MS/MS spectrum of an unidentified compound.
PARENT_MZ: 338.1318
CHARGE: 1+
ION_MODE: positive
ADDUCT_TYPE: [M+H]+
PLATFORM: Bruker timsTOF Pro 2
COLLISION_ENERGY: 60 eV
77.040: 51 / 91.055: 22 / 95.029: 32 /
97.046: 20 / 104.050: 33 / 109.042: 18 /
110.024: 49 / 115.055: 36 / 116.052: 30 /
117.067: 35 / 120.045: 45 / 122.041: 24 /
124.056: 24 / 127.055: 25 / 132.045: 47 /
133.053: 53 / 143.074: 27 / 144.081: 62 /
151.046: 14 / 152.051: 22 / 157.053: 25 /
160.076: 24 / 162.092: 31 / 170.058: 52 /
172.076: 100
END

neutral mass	337.1238
formula	C16H17F2N3O3
rdbe	9
groups	amide, aniline nitrogen, benzene ring, pyrrolidine
smiles	Cc1cc(C(=O)NC2CCN(c3ccccc3OC(F)F)C2)no1
